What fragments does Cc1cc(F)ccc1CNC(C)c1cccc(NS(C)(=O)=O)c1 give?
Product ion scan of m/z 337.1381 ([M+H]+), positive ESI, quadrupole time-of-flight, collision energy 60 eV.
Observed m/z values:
Ion m/z               Relative intensity    assignment
-----------------------------------------------------------------
123.061               1000                  C8H8F+
91.055                845                   C7H7+
118.066               428                   C8H8N+
103.055               376
77.039                279                   C6H5+
119.073               224                   C8H9N+
120.081               186                   C8H10N+
117.058               146
97.045                84                    C6H6F+
121.045               36                    C8H6F+
93.059                34
102.047               32                    C8H6+
CCS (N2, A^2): 179.8
